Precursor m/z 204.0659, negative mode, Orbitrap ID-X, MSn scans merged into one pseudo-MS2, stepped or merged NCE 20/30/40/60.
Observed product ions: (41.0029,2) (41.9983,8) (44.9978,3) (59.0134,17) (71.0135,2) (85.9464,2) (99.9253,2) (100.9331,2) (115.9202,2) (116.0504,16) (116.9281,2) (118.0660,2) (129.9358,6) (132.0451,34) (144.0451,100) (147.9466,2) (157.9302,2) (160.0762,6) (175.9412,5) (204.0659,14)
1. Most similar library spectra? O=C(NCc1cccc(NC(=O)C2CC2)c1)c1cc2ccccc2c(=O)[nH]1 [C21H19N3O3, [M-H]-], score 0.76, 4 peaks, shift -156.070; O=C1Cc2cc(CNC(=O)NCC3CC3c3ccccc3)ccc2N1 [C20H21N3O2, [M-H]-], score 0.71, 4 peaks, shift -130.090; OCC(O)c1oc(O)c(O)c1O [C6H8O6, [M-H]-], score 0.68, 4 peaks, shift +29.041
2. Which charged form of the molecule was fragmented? [M-H]-
3. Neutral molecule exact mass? 205.0739
4. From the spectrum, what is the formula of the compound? C11H11NO3
5. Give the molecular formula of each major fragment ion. 144.0451 C9H6NO-; 132.0451 C8H6NO-; 116.0504 C8H6N-; 59.0134 C2H3O2-; 41.9983 CNO-
6. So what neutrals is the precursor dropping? C2H4O2 (acetic acid) to 144.0451
7. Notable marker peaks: 59.0134 = acetate or sugar cross-ring ion; 41.9983 = cyanate
8. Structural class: Indoles and derivatives
9. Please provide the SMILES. C(=O)(O)CCC1C(=O)Nc2ccccc21
